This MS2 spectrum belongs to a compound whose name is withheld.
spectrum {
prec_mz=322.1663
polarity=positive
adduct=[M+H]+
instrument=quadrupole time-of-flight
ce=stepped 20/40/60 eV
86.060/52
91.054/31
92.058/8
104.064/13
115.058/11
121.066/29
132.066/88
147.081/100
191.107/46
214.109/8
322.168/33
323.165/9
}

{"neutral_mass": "321.1576", "precursor_ion": "C17H24NO5+", "fragments": "147.081 C10H11O+, 132.066 C5H10NO3+, 86.060 C4H8NO+", "diagnostic_ions": "121.066 = methoxybenzyl, 91.054 = benzyl/tropylium", "formula": "C17H23NO5", "rdbe": "7", "groups": "carboxylic acid, amide, methoxy, benzene ring, morpholine", "smiles": "COc1ccc(CCCCC(=O)N2CCOC(C(=O)O)C2)cc1", "name": "4-[5-(4-methoxyphenyl)pentanoyl]morpholine-2-carboxylic acid"}
